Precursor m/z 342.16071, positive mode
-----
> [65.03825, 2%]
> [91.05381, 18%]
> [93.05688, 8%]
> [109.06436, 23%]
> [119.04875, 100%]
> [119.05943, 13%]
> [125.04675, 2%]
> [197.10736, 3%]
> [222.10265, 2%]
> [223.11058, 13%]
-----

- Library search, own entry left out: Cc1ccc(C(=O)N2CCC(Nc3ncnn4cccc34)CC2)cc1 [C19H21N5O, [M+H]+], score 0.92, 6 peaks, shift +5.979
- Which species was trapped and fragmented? [M+H]+
- Monoisotopic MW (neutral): 341.1528
- Elemental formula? C22H19N3O
- Fragmentation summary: 119.04875 C8H7O+, 93.05688 C6H7N+, 91.05381 C7H7+
- Which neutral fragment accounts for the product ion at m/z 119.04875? C14H13N3
- Does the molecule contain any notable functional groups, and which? amide, benzene ring, pyridine, imidazole
- Canonical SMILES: Cc1cccc(C(=O)Nc2c(-c3ccccc3)nc3cc(C)ccn23)c1
- MS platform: Orbitrap ID-X
- Energy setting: NCE 60
